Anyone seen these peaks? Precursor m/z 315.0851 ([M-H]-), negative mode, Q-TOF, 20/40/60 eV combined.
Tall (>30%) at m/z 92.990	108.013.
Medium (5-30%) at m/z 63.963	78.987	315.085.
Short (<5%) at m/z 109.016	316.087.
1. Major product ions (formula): 108.013 C2H6NO2S-, 92.990 CH3NO2S-, 78.987 CH3O2S-, 63.963 O2S-
2. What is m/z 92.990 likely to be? CH3NO2S-
3. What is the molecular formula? C13H20N2O3S2
4. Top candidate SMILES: CNS(=O)(=O)CC(=O)NCc1cc2c(s1)CCCCC2
5. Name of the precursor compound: N-({4H,5H,6H,7H,8H-cyclohepta[b]thiophen-2-yl}methyl)-2-(methylsulfamoyl)acetamide
